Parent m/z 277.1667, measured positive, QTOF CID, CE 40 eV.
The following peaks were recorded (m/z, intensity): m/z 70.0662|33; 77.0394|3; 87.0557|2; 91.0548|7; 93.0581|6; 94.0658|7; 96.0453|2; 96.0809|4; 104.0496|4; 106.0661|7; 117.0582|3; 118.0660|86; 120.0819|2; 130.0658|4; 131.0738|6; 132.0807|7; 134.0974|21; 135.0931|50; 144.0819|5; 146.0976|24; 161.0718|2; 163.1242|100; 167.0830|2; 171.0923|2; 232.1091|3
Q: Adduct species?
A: [M+H]+
Q: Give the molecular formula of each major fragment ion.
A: 163.1242 C10H15N2+, 146.0976 C10H12N+, 135.0931 C8H11N2+, 118.0660 C8H8N+, 70.0662 C4H8N+
Q: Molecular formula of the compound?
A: C14H20N4O2
Q: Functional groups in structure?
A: amide, aniline nitrogen, urea, benzene ring, pyrrolidine
Q: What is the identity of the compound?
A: {1-oxo-1-[3-(phenylamino)pyrrolidin-1-yl]propan-2-yl}urea
Q: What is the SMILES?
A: CC(NC(N)=O)C(=O)N1CCC(Nc2ccccc2)C1
